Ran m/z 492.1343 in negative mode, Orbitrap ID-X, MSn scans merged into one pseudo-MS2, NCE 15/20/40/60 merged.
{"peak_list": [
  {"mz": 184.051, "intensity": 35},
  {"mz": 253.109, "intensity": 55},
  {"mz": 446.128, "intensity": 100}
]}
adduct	[M+HCOO]-
formula	C23H21N5O3S
precursor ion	C24H22N5O5S-
rdbe	16
class	Piperazines
smiles	c12ccccc1c1ncnc(N3CCN(C(=S)NCc4ccc5c(c4)OCO5)CC3)c1o2
name	Amuvatinib
